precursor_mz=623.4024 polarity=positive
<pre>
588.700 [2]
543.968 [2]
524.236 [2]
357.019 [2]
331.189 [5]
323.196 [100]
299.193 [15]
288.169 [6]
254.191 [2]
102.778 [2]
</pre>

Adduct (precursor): [2M+Na]+
What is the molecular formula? C16H24N6
MS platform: Bruker timsTOF Pro 2
Which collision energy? 40 eV
CCS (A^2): 242.8
